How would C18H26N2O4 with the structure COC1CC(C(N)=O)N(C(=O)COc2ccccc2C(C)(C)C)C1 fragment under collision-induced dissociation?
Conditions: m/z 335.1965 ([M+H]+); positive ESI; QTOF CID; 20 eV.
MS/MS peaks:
{100.0760/7 | 163.1117/2 | 185.0923/2 | 230.1548/5 | 234.1131/10 | 262.1806/12 | 290.1757/100 | 318.1690/2 | 335.1977/2}
